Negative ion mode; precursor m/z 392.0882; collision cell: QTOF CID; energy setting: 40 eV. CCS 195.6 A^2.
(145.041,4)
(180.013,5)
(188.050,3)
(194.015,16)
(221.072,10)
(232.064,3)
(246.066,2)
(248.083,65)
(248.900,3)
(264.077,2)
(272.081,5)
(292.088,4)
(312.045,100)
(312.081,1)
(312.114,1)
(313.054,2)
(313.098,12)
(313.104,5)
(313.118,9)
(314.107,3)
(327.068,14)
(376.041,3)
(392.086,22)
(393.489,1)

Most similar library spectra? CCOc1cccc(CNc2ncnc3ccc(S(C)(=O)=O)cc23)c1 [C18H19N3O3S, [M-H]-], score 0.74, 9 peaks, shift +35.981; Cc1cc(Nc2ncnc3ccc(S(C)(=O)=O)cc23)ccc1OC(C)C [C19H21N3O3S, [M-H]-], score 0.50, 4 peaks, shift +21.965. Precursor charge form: [M-H]-. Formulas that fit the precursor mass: C18H17F2N3O3S (-1.0 ppm), C15H18F3N3O4S (-3.9 ppm), C13H23F3NO5PS (-8.1 ppm), C19H16N5O3P (-9.2 ppm), C25H16NO2P (+9.2 ppm); 167 CHNOPSFCl formulas within 10 ppm. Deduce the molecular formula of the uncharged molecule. C18H17F2N3O3S. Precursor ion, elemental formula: C18H16F2N3O3S-. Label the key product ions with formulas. 327.068 C16H13N3O3S-; 313.104 C17H13F2N3O-; 312.045 C15H10N3O3S-; 292.088 C17H11FN3O-; 272.081 C17H10N3O-; 248.083 C15H10N3O-; 232.064 C15H8N2O-. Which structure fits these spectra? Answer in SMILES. CS(=O)(=O)c1ccc2ncnc(NCc3cccc(OCC(F)F)c3)c2c1. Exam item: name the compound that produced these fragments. N-{[3-(2,2-difluoroethoxy)phenyl]methyl}-6-methanesulfonylquinazolin-4-amine.
